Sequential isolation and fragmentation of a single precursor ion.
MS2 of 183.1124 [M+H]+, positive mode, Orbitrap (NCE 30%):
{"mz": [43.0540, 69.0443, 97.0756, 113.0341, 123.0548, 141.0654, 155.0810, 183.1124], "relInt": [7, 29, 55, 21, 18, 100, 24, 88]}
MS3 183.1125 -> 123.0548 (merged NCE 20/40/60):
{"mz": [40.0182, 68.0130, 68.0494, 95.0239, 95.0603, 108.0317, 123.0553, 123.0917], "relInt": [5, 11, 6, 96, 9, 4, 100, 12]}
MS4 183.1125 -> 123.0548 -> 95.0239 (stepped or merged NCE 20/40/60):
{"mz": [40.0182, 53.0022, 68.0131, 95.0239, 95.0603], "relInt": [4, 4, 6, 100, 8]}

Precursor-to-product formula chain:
C9H15N2O2+ -(C3H8O)-> C6H7N2O+ -(C2H4)-> C4H3N2O+
FORMULA	C9H14N2O2
SMILES	CCn1cc(C(=O)O)c(C(C)C)n1
